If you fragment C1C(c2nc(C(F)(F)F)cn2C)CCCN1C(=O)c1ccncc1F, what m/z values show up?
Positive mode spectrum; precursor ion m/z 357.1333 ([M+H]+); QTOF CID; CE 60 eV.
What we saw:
strong (>30%): 96.025 124.020
medium (5-30%): 69.014 76.019 98.040 157.057 163.048 175.087 177.063 183.073 188.055 189.064 195.093 197.088 201.063 202.071 203.079 217.095
Ion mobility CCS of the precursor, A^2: 174.3
